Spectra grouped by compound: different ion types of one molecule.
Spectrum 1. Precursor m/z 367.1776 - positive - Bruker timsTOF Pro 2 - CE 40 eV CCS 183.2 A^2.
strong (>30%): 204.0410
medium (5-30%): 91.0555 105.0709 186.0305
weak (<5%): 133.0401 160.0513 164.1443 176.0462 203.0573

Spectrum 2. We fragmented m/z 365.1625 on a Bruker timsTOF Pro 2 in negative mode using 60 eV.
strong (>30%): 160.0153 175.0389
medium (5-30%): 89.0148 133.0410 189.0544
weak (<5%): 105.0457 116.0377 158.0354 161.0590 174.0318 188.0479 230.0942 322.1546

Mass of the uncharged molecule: 366.1703 from 367.1776 as [M+H]+, 366.1698 from 365.1625 as [M-H]-.
Formula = C20H22N4O3
Fragments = from the [M+H]+ precursor, 204.0410 C9H6N3O3+; 203.0573 C9H7N4O2+; 186.0305 C9H4N3O2+; 176.0462 C8H6N3O2+; 91.0555 C7H7+
Smiles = Cc1cc(C(=O)NCC(C)(C)Cc2ccccc2)nc2nc(O)[nH]c(=O)c12
